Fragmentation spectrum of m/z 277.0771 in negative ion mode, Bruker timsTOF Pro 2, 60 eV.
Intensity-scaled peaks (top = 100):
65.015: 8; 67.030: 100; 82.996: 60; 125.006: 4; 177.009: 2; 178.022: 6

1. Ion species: [M-H]-
2. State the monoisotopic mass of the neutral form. 278.0837
3. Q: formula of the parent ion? C12H13N4O2S-
4. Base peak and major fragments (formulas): 82.996 C4H3S-, 67.030 C3H3N2-, 65.015 C3HN2-
5. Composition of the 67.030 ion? C3H3N2-
6. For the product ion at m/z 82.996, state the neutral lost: C8H10N4O2
7. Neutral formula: C12H14N4O2S
8. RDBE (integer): 8
9. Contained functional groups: amide, thiophene, pyrazole
10. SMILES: CC(Cn1cccn1)(NC(=O)c1ccsc1)C(N)=O
11. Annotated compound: 2-methyl-3-(1H-pyrazol-1-yl)-2-[(thiophen-3-yl)formamido]propanamide
